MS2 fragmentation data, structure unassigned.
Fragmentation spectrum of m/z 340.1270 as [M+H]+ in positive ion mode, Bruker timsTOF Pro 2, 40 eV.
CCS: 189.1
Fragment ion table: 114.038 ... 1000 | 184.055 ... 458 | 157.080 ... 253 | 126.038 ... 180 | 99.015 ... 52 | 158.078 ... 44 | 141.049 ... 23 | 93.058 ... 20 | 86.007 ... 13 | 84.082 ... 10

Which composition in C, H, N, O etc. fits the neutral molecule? C14H21N5OS2. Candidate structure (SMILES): C(=O)(Nc1nnc(CCCC)s1)N(C)Cc1cnc(CC)s1.
